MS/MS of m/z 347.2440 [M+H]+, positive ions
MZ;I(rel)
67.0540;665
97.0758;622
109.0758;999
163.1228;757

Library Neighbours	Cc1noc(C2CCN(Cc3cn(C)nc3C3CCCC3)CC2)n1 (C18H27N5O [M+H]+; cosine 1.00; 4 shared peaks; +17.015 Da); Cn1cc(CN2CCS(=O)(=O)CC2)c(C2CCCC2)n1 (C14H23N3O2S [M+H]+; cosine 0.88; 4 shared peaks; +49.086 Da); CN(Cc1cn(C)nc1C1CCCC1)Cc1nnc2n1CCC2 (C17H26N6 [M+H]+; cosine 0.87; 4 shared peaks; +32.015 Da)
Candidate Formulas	C19H30N4O2 (-0.4 ppm), C9H28F2N10O2 (+0.7 ppm), C19H38OS2 (+0.9 ppm), C12H27FN10O (+4.0 ppm); 9 CHNOPSFCl formulas within 5 ppm
Formula	C19H30N4O2
Fragments	163.1228 C10H15N2+, 109.0758 C6H9N2+, 97.0758 C5H9N2+, 67.0540 C5H7+
Rdbe	7
Smiles	Cn1cc(CN2CCN(C(=O)C3CCCO3)CC2)c(C2CCCC2)n1
Name	1-[(3-cyclopentyl-1-methyl-1H-pyrazol-4-yl)methyl]-4-(oxolane-2-carbonyl)piperazine
Instrument	Orbitrap ID-X
Collision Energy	60% (normalized)
